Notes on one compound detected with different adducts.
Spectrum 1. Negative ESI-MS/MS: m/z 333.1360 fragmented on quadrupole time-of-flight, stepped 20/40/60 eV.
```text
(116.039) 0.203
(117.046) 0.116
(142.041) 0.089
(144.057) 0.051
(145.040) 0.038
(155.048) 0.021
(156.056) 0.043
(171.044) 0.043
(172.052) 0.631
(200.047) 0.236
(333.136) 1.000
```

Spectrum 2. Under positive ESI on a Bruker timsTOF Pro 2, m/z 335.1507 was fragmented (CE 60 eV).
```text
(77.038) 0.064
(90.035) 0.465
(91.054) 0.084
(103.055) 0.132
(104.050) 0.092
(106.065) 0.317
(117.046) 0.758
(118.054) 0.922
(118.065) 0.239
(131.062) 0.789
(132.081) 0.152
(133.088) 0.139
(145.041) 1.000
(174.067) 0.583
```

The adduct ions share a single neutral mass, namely 334.1433 from 333.1360 as [M-H]-; 334.1434 from 335.1507 as [M+H]+.
- What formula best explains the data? C19H18N4O2
- Write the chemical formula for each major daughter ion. from the [M-H]- precursor, 200.047 C10H6N3O2-; 172.052 C9H6N3O-; 142.041 C8H4N3-; 117.046 C7H5N2-; 116.039 C7H4N2-
- SMILES: O=C(NCC(=O)N1CCCc2ccccc21)c1ccc2[nH]ncc2c1
- What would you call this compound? N-[2-oxo-2-(1,2,3,4-tetrahydroquinolin-1-yl)ethyl]-1H-indazole-5-carboxamide
